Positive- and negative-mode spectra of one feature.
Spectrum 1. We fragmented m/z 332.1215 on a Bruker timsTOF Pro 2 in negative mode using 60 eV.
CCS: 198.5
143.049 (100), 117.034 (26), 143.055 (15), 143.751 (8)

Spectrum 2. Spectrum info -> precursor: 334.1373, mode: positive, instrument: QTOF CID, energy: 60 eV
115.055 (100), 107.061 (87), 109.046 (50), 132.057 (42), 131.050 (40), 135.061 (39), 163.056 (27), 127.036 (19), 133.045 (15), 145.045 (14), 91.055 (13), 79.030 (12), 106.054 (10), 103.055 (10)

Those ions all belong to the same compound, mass 333.1288 from 332.1215 as [M-H]-; 333.1300 from 334.1373 as [M+H]+.
Formula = C17H17F2N3O2
Fragments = from the [M+H]+ precursor, 163.056 C7H9F2O2+; 145.045 C7H7F2O+; 133.045 C6H7F2O+; 127.036 C7H5F2+; 109.046 C4H7F2O+
Smiles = CC(NC(=O)C1Cc2ccccc2OC1C(F)F)c1cnccn1
